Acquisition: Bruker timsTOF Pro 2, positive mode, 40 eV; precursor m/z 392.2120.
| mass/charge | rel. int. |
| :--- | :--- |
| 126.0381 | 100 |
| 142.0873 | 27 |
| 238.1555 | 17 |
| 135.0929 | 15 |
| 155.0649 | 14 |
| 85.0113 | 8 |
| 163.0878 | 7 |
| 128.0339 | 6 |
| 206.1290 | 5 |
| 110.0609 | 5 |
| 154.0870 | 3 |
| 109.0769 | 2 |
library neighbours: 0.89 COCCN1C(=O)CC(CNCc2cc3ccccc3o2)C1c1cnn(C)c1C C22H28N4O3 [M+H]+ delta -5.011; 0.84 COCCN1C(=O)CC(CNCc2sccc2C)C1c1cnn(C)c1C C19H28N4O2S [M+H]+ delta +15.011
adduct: [M+H]+
formula: C19H29N5O2S
precursor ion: C19H30N5O2S+
fragments: 238.1555 C12H20N3O2+; 155.0649 C7H11N2S+; 142.0873 C7H12NO2+; 135.0929 C8H11N2+; 126.0381 C6H8NS+
smiles: COCCN1C(=O)CC(CNCc2sc(C)nc2C)C1c1cnn(C)c1C
